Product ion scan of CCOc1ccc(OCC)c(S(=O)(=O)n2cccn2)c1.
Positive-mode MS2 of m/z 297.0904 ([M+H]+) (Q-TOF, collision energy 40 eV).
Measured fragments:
S, 30-100%	137.060 [C8H9O2+] 129.001 156.996 91.054 [C7H7+] 81.070 109.029 109.065 [C7H9O+] 77.039 [C6H5+] 119.050 [C8H7O+] 125.024 81.034
M, 5-30%	79.054 101.006 94.041 121.065 [C8H9O+] 97.028 65.039 107.049 [C7H7O+] 111.045 108.021
